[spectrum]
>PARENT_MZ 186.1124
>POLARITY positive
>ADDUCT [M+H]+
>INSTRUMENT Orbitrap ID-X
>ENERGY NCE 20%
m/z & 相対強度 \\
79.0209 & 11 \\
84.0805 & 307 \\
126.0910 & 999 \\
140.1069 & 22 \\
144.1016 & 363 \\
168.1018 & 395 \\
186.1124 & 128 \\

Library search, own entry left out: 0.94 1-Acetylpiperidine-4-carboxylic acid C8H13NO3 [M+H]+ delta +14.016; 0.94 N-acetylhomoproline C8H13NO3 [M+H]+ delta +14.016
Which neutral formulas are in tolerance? C9H15NO3 (-0.4 ppm)
Which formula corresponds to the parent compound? C9H15NO3
Neutral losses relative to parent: H2O (water) to 168.1018, C2H2O (ketene) to 144.1016, C2H4O2 (acetic acid) to 126.0910
Elucidated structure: C1CCCN(C(C)=O)C1CC(=O)O
Any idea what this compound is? 1-Acetyl-2-piperidineacetic Acid
